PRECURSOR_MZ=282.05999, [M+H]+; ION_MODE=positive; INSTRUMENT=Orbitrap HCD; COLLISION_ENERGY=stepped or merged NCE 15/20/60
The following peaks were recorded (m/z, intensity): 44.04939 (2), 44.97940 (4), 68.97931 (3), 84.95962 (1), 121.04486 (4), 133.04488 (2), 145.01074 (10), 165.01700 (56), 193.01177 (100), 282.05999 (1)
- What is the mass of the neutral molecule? 281.0522
- Which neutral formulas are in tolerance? C8H15F4NOS2 (-1.4 ppm), C13H12FNO3S (+1.9 ppm), C8H13ClFN5OS (+4.9 ppm); 17 CHNOPSFCl formulas within 5 ppm
- Molecular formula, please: C13H12FNO3S
- Assign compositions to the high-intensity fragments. 193.01177 C10H6FOS+; 165.01700 C9H6FS+; 145.01074 C9H5S+
- What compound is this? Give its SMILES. Cc1c(C(=O)NC(C)C(=O)O)sc2ccc(F)cc12
